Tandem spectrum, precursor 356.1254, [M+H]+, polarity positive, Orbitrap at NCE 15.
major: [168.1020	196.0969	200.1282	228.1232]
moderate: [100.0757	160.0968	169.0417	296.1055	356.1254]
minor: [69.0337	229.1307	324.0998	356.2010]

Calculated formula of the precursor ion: C17H23ClNO5+. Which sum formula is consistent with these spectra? C17H22ClNO5. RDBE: 7. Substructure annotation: ester, amide, methoxy, benzene ring, pyrrolidine, aryl chloride. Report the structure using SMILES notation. COC(=O)C1CC(OC)CN1C(=O)C(C)(C)Oc1ccc(Cl)cc1. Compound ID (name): methyl 1-(2-(4-chlorophenoxy)-2-methylpropanoyl)-4-methoxypyrrolidine-2-carboxylate.
